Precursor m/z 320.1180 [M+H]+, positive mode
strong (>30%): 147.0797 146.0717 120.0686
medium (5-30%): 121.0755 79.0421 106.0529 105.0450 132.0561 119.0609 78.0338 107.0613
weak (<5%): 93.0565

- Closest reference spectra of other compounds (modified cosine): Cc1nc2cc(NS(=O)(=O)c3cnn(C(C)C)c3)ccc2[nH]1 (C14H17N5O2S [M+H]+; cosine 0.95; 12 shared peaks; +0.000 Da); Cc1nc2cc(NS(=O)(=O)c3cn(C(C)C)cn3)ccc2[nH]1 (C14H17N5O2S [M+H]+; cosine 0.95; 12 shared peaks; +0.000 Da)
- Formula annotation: C14H17N5O2S
- Structural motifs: aniline nitrogen; sulfonamide; benzene ring; imidazole
- Compound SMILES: CCn1cc(S(=O)(=O)Nc2ccc3[nH]c(C)nc3c2)nc1C
- What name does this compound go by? 1-ethyl-2-methyl-N-(2-methyl-1H-1,3-benzodiazol-5-yl)-1H-imidazole-4-sulfonamide
- Instrument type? Bruker timsTOF Pro 2
- Which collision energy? 60 eV
- CCS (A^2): 181.9
